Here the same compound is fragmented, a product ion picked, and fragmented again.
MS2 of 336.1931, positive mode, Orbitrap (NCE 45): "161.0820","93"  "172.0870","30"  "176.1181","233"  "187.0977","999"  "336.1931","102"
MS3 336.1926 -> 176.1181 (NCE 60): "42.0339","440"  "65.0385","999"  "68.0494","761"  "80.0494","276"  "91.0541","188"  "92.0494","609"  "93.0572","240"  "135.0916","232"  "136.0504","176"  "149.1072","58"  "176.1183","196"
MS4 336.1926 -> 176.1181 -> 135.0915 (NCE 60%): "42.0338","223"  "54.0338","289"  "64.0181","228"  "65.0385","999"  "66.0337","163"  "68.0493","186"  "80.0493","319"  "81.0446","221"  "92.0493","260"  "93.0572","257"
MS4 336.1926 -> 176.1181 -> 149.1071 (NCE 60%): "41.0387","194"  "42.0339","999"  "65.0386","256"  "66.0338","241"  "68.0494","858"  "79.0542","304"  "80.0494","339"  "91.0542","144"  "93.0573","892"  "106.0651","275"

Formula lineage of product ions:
C18H22N7+ -(C8H8N4)-> C10H14N3+ -(C2H3N)-> C8H11N2+
C18H22N7+ -(C8H8N4)-> C10H14N3+ -(CHN)-> C9H13N2+
adduct	[M+H]+
formula	C18H21N7
smiles	Cc1nc(C2CC2)cc(N2CCN(c3nccn4nccc34)CC2)n1
